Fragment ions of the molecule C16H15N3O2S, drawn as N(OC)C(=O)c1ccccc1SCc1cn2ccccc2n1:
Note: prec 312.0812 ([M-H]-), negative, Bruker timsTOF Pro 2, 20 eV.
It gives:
131.061 26 <C8H7N2->, 150.002 100 <C7H4NOS->, 252.061 3 <C14H10N3S->, 265.043 53 <C15H9N2OS->, 312.080 37 <C16H14N3O2S->
